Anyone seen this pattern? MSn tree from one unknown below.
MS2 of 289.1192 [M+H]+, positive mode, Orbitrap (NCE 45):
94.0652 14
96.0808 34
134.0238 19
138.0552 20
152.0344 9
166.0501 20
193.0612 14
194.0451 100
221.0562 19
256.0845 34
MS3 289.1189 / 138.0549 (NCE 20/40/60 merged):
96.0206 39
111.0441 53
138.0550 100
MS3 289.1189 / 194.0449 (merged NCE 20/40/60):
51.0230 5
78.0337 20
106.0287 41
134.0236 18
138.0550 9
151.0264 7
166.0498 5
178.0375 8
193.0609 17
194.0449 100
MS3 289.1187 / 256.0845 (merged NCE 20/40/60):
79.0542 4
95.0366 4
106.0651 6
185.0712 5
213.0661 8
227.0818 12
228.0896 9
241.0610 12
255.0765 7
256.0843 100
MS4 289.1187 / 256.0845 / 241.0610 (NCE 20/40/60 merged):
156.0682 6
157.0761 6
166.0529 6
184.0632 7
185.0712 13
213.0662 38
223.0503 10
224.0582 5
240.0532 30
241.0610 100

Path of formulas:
C15H17N2O4+, minus C8H9NO2 gives C7H8NO2+
C15H17N2O4+, minus C6H9N gives C9H8NO4+
C15H17N2O4+, minus CH5O gives C14H12N2O3+, minus CH3 gives C13H9N2O3+
FORMULA	C15H16N2O4
CLASS	1,4-benzodiazepines
NP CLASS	Alkaloids; Anthranilic acid alkaloids
SMILES	CC=C1CC2C(=O)Nc3cc(O)c(OC)cc3C(=O)N2C1
NAME	Oxotomaymycin
